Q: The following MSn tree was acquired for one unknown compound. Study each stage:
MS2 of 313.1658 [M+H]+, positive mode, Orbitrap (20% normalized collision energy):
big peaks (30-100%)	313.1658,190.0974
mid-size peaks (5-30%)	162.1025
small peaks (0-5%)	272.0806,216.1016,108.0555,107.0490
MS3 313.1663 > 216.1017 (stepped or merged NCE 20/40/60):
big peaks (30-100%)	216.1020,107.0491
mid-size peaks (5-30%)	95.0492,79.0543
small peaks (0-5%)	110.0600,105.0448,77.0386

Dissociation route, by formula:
C17H21N4O2+ -(C4H7N3)-> C13H14NO2+
Question: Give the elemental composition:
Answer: C17H20N4O2
Question: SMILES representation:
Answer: O=C(NCc1cccc(O)c1)C1CCN(c2cnccn2)CC1
